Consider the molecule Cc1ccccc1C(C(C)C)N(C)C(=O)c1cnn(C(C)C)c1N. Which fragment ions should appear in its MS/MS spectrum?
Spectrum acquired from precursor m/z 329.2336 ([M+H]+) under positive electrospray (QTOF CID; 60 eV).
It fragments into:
+++, 30-100%	105.070
++, 5-30%	110.035 / 77.040 / 79.055 / 103.055
+, 0-5%	119.086 / 91.055
